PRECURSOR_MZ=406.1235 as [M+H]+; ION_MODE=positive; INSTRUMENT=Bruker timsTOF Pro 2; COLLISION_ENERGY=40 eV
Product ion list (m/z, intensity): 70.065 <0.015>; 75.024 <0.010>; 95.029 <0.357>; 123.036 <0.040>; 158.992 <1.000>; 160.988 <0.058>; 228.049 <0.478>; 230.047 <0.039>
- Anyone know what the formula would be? C19H20FN3O4S
- Ion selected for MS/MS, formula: C19H21FN3O4S+
- Fragment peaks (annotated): 228.049 C10H11FNO2S+; 158.992 C6H4FO2S+; 95.029 C6H4F+
- Degrees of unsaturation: 11
- Notes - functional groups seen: amide, sulfonamide, benzene ring, pyrrolidine, aryl fluoride
- SMILES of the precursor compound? CC(=O)Nc1ccc(NC(=O)C2CCCN2S(=O)(=O)c2ccc(F)cc2)cc1
- What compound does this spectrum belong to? N-(4-acetamidophenyl)-1-(4-fluorobenzenesulfonyl)pyrrolidine-2-carboxamide
